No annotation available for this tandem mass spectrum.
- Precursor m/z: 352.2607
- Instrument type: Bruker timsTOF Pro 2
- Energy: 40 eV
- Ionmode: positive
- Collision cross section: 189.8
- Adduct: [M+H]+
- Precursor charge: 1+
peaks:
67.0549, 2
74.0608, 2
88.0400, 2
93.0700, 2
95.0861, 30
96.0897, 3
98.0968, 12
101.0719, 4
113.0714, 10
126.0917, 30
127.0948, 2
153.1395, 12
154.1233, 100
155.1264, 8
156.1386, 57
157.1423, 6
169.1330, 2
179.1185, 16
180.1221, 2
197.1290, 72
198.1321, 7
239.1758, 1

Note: [M+H]+ assumed; M = 352.2607 - 1.0073 = 351.2534 Da.
Even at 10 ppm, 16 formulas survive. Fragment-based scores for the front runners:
C12H33N9OS +1.6 ppm, 69%
C19H33N3O3 +3.5 ppm, 91%
C13H34N7O2P +6.4 ppm, 68%
C12H30FN9O2 +7.9 ppm, 68%
m/z 88.0400 is explained by C19H33N3O3 as C3H6NO2+; no subformula of C12H33N9OS matches it.
Assigned: C19H33N3O3; ppm error +3.5; rings + double bonds 5.
Fragment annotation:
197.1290 C10H17N2O2+, loss of C9H17NO
156.1386 C9H18NO+, loss of C10H16N2O2
154.1233 C9H16NO+, loss of C10H18N2O2
126.0917 C7H12NO+, loss of C12H22N2O2
95.0861 C7H11+, loss of C12H23N3O3
It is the C19H33N3O3 compound drawn as O=C1CCCCCN1CCCNC(=O)N1CCOCC2(CCCC2)C1.
